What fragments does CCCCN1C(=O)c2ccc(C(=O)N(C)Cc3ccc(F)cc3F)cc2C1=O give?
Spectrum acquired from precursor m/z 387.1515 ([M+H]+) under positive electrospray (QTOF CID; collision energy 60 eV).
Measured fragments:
127.0360:100[C7H5F2+] 107.0296:5[C7H4F+] 103.0183:2[C7H3O+] 101.0202:6
Collision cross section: 198.1
